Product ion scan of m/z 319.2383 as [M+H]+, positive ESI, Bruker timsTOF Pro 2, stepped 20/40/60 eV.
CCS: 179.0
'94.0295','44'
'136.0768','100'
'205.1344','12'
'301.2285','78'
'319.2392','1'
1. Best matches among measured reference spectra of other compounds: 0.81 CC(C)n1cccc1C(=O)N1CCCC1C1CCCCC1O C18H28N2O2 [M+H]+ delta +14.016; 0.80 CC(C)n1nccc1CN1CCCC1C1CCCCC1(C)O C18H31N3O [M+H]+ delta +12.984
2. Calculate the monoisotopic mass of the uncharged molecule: 318.2307
3. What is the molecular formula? C19H30N2O2
4. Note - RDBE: 6
5. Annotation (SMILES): CC(C)n1cccc1C(=O)N1CCCC1C1CCCCC1(C)O
